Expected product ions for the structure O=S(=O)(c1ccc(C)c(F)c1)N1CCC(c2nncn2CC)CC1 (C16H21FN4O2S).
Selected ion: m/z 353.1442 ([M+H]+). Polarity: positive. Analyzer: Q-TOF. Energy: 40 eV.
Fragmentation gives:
[124.0874,100.0] "C6H10N3+";[353.1448,32.4] "C16H22FN4O2S+";[82.0658,14.5] "C5H8N+";[151.0982,13.6] "C7H11N4+";[96.0561,13.5] "C4H6N3+";[98.0716,12.3] "C4H8N3+";[111.0795,7.7];[138.1030,7.4] "C7H12N3+";[325.1136,5.9] "C14H18FN4O2S+";[109.0452,5.4] "C7H6F+";[152.1190,3.7];[137.0827,3.7]
CCS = 180.1
